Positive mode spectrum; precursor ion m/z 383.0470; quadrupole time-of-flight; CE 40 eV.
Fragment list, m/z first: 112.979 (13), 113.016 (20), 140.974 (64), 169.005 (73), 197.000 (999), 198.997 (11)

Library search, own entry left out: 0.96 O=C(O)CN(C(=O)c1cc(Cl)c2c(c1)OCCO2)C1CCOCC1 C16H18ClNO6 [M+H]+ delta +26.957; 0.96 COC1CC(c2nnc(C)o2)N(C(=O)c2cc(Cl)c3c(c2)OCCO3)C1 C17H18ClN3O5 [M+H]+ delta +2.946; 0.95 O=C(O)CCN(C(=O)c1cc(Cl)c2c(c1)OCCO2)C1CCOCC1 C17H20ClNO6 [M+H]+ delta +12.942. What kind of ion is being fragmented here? [M+H]+. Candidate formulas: C16H15ClN2O5S (+1.8 ppm), C10H10F4N8S2 (-2.3 ppm), C20H4F2N6O (-4.6 ppm), C17H7F5N2O3 (+5.3 ppm), C9H20FN2O7PS2 (-9.5 ppm); 206 CHNOPSFCl formulas within 10 ppm. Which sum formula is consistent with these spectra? C16H15ClN2O5S. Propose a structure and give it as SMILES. CCOC(=O)Cc1csc(NC(=O)c2cc(Cl)c3c(c2)OCCO3)n1.
